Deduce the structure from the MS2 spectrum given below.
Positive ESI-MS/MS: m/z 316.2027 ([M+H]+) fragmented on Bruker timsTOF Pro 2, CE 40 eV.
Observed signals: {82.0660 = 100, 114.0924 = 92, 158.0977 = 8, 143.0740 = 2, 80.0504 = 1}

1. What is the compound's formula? C18H25N3O2
2. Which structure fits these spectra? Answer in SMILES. Cc1cccc2c(CCNC(=O)C3CC(OC)CN3C)c[nH]c12
